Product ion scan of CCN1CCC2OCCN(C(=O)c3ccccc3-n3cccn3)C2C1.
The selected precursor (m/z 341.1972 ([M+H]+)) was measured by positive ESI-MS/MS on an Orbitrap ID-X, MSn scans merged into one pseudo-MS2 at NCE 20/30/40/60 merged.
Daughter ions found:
171.0554 100 C10H7N2O+
89.0385 19 C7H5+
116.0494 19 C8H6N+
63.0229 10 C5H3+
90.0338 7 C6H4N+
144.0444 6 C9H6NO+
130.0288 5 C8H4NO+
143.0604 4 C9H7N2+
163.0503 4
341.1972 4 C19H25N4O2+
95.0491 3 C6H7O+
104.0256 3 C7H4O+
128.0495 3 C9H6N+
145.0396 3
130.0400 3
77.0385 3 C6H5+
142.0526 2 C9H6N2+
153.0447 2 C10H5N2+
120.0444 2 C7H6NO+
